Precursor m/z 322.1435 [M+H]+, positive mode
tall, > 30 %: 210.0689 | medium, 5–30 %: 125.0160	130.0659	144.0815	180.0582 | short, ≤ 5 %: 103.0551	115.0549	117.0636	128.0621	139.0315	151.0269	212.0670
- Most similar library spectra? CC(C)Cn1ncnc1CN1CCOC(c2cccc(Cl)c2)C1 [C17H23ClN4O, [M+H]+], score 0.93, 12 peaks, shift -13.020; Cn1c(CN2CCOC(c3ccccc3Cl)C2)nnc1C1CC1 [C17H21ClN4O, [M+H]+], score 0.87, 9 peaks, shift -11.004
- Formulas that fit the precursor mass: C12H20F5NO3 (-0.3 ppm), C15H20ClN5O (+1.8 ppm), C18H18F3NO (+6.8 ppm), C10H17F6N5 (-8.1 ppm), C18H16FN5 (-8.6 ppm); 39 CHNOPSFCl formulas within 10 ppm
- Neutral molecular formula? C15H20ClN5O
- SMILES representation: CCCn1nnnc1CN1CCOC(c2ccccc2Cl)C1
- Which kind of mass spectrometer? Bruker timsTOF Pro 2
- Energy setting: 20/40/60 eV combined
- CCS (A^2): 177.1
